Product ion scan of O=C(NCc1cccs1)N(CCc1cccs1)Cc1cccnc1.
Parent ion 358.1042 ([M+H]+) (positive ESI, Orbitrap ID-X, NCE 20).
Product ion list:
strong (>30%): 121.076 [C7H9N2+] 245.074 [C13H13N2OS+] 358.104 [C18H20N3OS2+]
medium (5-30%): 92.050 [C6H6N+] 94.065 [C6H8N+] 97.011 [C5H5S+] 135.055 [C7H7N2O+] 219.095 [C12H15N2S+] 248.085 [C12H14N3OS+]
weak (<5%): 111.026 [C6H7S+]
